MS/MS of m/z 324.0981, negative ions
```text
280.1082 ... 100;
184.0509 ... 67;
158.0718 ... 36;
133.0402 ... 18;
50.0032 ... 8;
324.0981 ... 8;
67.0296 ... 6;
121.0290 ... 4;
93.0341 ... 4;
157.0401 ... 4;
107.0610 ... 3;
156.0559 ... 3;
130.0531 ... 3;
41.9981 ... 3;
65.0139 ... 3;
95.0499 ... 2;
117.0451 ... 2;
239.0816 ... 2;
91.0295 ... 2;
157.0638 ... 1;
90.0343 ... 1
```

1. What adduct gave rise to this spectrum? [M-H]-
2. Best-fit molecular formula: C17H15N3O4
3. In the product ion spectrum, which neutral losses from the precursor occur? CO2 (carbon dioxide) to 280.1082
4. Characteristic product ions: 41.9981 = cyanate
5. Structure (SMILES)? Cc1ccc(CC(=O)Nc2cccc(-n3ccc(C(=O)O)n3)c2)o1
6. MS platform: Orbitrap ID-X
7. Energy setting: stepped or merged NCE 20/30/60
